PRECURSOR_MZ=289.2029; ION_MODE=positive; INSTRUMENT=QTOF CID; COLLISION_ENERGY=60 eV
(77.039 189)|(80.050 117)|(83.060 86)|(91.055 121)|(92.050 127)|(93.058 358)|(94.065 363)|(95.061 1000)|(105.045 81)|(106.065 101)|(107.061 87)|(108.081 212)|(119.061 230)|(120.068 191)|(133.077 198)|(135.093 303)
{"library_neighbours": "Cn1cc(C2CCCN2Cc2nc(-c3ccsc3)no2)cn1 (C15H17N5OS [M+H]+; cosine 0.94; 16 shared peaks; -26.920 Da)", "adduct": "[M+H]+", "formula": "C16H24N4O", "fragments": "135.093 C8H11N2+, 119.061 C7H7N2+, 95.061 C5H7N2+, 94.065 C6H8N+, 93.058 C6H7N+", "smiles": "Cn1cc(C2CCN(C(=O)NCC3(C4CC4)CC3)C2)cn1"}
